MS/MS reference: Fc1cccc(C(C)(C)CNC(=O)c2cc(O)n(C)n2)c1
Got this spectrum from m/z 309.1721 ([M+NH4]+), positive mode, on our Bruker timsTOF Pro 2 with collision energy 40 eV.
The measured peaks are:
```
144.081,100% = C10H10N+
121.077,13%
166.097,10% = C8H12N3O+
309.171,4%
149.072,4%
143.073,3%
```
